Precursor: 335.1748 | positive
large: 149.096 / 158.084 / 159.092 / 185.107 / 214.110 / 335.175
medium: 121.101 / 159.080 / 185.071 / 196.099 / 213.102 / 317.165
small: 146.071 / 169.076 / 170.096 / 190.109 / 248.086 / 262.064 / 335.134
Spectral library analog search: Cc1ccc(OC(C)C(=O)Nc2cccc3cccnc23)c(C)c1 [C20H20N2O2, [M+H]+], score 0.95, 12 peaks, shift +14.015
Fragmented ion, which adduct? [M+H]+
Neutral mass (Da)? 334.1681
Possible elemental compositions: C13H26N4O4S (+0.1 ppm), C21H22N2O2 (-1.8 ppm), C14H27F4O2P (-2.9 ppm), C8H21F3N8O3 (-4.0 ppm); 19 CHNOPSFCl formulas within 5 ppm
Which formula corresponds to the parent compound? C21H22N2O2
Annotate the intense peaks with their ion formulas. 214.110 C13H14N2O+, 185.107 C12H13N2+, 159.092 C10H11N2+, 158.084 C10H10N2+, 149.096 C10H13O+
Can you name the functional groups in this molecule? amide, benzene ring, pyridine
Annotated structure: Cc1ccc2cccc(NC(=O)C(C)Oc3ccc(C)c(C)c3)c2n1
Instrument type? Orbitrap ID-X
Which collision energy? NCE 30%
